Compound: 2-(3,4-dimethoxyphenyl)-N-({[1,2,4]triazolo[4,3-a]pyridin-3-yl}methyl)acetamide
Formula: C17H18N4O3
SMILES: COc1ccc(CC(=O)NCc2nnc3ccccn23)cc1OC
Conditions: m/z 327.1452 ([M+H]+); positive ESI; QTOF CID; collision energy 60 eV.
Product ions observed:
strong (>30%): 151.076 [C9H11O2+] 132.056 [C7H6N3+] 120.056 [C6H6N3+] 107.049 [C7H7O+] 78.034
medium (5-30%): 135.044 [C8H7O2+] 106.041 93.045 91.054 [C7H7+] 90.046 [C7H6+] 79.054 [C6H7+] 77.039 [C6H5+]
